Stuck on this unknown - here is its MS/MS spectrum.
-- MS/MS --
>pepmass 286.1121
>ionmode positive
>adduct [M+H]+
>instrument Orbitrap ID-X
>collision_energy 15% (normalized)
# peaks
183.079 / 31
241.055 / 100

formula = C14H15N5S
groups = pyridine
smiles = CN(C)C(=S)NN=C(c1ccccn1)c1ccccn1
name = Dp44mT
